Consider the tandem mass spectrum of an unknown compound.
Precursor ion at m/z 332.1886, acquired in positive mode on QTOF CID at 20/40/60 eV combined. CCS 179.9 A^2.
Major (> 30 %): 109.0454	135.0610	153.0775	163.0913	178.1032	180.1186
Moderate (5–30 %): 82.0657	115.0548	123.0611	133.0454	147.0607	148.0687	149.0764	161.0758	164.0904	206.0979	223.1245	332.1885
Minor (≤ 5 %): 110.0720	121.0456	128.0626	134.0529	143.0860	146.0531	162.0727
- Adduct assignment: [M+H]+
- Enter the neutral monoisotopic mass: 331.1808
- Identify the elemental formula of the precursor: C17H23FN5O+
- Which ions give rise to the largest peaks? 180.1186 C11H15FN+; 178.1032 C11H13FN+; 163.0913 C11H12F+; 153.0775 C6H9N4O+; 109.0454 C7H6F+
- The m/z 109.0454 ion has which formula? C7H6F+
- Loss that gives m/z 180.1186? C6H8N4O
- Which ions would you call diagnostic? 109.0454 = fluorobenzyl
- Give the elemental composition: C17H22FN5O
- IHD? 9
- Groups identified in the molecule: urea, benzene ring, pyrrolidine, aryl fluoride
- Assigned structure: CCn1cc(CNC(=O)N2CCC(C)C2c2cccc(F)c2)nn1
